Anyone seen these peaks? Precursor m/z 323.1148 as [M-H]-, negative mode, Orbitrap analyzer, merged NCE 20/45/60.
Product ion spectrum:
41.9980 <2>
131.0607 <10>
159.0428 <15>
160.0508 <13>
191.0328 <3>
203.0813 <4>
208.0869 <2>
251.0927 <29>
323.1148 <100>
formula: C17H16N4O3
smiles: COCC(=O)Nc1ccc(-n2c(C)nc3ncccc3c2=O)cc1
